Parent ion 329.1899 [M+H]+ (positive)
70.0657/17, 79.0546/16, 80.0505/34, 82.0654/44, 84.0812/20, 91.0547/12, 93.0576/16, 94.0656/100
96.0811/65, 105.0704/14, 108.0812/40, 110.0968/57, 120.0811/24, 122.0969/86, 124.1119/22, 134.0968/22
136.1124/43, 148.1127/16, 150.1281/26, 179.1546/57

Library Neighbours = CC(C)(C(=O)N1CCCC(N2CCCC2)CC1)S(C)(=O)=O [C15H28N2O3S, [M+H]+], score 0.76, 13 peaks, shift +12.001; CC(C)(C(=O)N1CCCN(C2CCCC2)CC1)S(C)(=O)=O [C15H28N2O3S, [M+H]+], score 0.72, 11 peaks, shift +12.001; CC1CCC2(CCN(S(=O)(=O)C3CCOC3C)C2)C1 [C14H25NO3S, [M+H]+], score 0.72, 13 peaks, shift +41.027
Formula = C16H28N2O3S
Fragments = 179.1546 C11H19N2+, 122.0969 C8H12N+, 110.0968 C7H12N+, 96.0811 C6H10N+, 94.0656 C6H8N+
Smiles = CC(C)(C(=O)N1CCC2C(CCCN2C2CC2)C1)S(C)(=O)=O
Instrument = Bruker timsTOF Pro 2
Collision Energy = 60 eV
Ccs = 176.7
